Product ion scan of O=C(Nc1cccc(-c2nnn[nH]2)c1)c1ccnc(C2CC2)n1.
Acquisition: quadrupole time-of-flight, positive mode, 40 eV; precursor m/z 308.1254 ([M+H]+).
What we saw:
(119.0613;100) (C7H7N2+); (90.0346;32) (C6H4N+); (120.0578;26); (77.0605;3); (222.0320;2)
